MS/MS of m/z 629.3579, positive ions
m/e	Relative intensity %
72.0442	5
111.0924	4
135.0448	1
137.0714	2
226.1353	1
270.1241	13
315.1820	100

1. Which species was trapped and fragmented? [2M+H]+
2. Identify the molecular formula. C17H22N4O2
3. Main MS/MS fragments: 315.1820 C17H23N4O2+; 270.1241 C15H16N3O2+; 111.0924 C6H11N2+; 72.0442 C3H6NO+
4. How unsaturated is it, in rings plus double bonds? 9
5. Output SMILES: c1(C)cc(NC(=O)c2cc(CC)nn2C)ccc1C(=O)N(C)C
6. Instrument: Bruker timsTOF Pro 2
7. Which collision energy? 20/40/60 eV combined
8. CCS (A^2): 256.4
